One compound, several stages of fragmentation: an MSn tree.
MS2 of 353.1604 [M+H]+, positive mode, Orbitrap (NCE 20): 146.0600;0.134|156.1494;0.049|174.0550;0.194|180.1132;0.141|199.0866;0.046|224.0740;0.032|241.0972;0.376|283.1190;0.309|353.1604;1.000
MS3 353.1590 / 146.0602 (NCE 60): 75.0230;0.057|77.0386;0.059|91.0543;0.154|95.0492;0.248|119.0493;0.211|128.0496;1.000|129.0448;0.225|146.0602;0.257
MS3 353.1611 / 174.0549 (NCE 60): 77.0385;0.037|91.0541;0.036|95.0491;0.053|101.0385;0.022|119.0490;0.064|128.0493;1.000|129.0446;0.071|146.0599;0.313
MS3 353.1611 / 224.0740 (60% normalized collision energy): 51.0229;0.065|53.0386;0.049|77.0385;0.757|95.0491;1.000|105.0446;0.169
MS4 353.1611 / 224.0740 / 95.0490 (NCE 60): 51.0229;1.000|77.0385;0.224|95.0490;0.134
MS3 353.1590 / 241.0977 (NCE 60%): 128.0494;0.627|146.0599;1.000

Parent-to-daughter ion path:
C19H21N4O3+, minus C5H8N2O gives C14H13N2O2+
1. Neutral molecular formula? C19H20N4O3
2. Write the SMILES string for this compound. o1nc(C2CN(C(=O)c3ccc4ccccc4n3)CCO2)nc1C(C)C
